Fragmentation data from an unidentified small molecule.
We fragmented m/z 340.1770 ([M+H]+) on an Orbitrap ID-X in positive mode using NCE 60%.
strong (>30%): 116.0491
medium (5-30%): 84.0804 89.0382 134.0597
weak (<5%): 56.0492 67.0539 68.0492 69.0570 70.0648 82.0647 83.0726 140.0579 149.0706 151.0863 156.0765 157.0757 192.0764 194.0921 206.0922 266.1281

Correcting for [M+H]+, the parent compound comes out at 340.1770 - 1.0073 = 339.1697 Da.
Against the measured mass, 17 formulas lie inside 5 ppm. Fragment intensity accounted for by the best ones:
C18H21N5O2 +0.6 ppm, 100%
C15H22FN5O3 -2.8 ppm, 99%
C16H26N3O3P -4.3 ppm, 99%
C17H26ClN3O2 -4.8 ppm, 99%
m/z 266.1281 -> C16H16N3O+ (from C18H21N5O2); no match within C15H22FN5O3.
On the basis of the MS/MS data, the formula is C18H21N5O2 (+0.6 ppm; 11 rings and double bonds).
Top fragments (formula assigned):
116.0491 C8H6N+, loss of C10H16N4O2
89.0382 C7H5+, loss of C11H17N5O2
84.0804 C5H10N+, loss of C13H12N4O2; tetrahydropyridinium (piperidine type)
82.0647 C5H8N+, loss of C13H14N4O2
Possible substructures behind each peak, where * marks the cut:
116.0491 *Cc1ccccc1C#N
89.0382 *Cc1ccccc1*
82.0647 *C1CCCN(*)C1
Assign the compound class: Benzenoids > Benzene and substituted derivatives > Benzonitriles
Verdict: Alogliptin, formula C18H21N5O2, SMILES Cn1c(=O)cc(N2CCCC(N)C2)n(Cc2ccccc2C#N)c1=O.
